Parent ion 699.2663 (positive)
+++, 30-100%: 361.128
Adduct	[2M+Na]+
Formula	C18H18N4O3
Precursor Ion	C36H36N8NaO6+
Fragments	361.128 C18H18N4NaO3+
Instrument	Bruker timsTOF Pro 2
Collision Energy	20/40/60 eV combined
Ccs	255.0
